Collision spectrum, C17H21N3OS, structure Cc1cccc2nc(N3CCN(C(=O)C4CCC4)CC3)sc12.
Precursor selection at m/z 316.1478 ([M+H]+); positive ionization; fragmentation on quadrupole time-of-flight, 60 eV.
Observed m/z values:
123.027 (32), 131.073 (12), 149.029 (12), 150.038 (44), 164.054 (39), 165.050 (22), 177.049 (18), 191.064 (100)
